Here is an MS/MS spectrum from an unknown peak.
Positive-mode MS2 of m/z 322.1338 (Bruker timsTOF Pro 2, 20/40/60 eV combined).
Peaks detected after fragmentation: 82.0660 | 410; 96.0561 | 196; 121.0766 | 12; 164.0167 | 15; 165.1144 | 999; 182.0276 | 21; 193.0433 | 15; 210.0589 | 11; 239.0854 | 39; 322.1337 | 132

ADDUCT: [M+H]+
FORMULA: C14H19N5O2S
SMILES: CCOC(=O)c1csc(C2CCCN2Cc2ncnn2C)n1
